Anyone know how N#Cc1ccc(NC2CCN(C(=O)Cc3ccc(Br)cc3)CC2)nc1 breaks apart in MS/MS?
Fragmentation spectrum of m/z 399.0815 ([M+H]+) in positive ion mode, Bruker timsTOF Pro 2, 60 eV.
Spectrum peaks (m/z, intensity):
#ProductMz,rel. int.,assignment
84.0812,14,C5H10N+
89.0390,5,C7H5+
90.0466,8,C7H6+
120.0567,3,C6H6N3+
168.9655,100,C7H6Br+
